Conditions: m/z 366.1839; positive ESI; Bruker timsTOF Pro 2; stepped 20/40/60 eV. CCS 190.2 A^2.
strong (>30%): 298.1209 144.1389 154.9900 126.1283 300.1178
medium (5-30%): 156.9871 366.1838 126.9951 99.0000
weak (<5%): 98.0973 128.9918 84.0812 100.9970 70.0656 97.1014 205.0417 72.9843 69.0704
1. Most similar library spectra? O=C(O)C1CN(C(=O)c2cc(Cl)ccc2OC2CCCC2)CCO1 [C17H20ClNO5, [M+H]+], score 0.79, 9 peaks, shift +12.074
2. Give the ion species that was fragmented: [M+H]+
3. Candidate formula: C20H28ClNO3
4. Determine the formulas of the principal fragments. 298.1209 C15H21ClNO3+; 154.9900 C7H4ClO2+; 144.1389 C8H18NO+
5. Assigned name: {1-[5-chloro-2-(cyclopentyloxy)benzoyl]-3-propylpyrrolidin-3-yl}methanol
6. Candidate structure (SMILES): CCCC1(CO)CCN(C(=O)c2cc(Cl)ccc2OC2CCCC2)C1
